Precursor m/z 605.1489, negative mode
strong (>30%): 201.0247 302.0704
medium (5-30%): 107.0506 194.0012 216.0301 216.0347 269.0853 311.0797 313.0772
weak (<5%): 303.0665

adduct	[2M-H]-
formula	C12H17NO6S
fragments	302.0704 C12H16NO6S-; 216.0347 C8H10NO4S-; 107.0506 C7H7O-
smiles	CCC(NS(=O)(=O)c1ccc(OC)cc1OC)C(=O)O
name	(2R)-2-(2,4-dimethoxybenzenesulfonamido)butanoic acid
instrument	Bruker timsTOF Pro 2
collision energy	20/40/60 eV combined
ccs	231.3
